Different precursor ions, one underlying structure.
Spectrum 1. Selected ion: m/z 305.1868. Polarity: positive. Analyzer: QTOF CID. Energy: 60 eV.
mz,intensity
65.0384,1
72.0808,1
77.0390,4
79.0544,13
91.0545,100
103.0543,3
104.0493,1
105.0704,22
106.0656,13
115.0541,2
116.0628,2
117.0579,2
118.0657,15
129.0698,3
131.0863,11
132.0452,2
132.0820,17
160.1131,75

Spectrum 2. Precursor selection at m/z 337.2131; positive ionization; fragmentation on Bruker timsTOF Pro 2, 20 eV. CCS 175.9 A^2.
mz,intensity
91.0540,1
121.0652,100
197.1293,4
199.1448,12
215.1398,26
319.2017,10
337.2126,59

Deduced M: 336.2057 from 305.1868 as [M+H-CH3OH]+, 336.2058 from 337.2131 as [M+H]+.
formula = C18H28N2O4
fragments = from the [M+H-CH3OH]+ precursor, 160.1131 C11H14N+; 132.0820 C9H10N+; 118.0657 C8H8N+; 105.0704 C8H9+; 91.0545 C7H7+
smiles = CC(C)(O)CN1CCN(C(=O)COCc2cccc(OC)c2)CC1
